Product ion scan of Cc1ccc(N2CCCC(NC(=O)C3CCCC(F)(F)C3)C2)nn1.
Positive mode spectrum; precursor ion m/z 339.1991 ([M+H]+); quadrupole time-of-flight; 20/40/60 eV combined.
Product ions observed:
m=79.055 i=2, m=95.061 i=2, m=99.061 i=7, m=110.072 i=3, m=122.072 i=15, m=134.072 i=4, m=148.088 i=14, m=176.119 i=53, m=193.145 i=20, m=194.138 i=4, m=230.136 i=3, m=319.194 i=8, m=339.201 i=100
CCS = 176.2
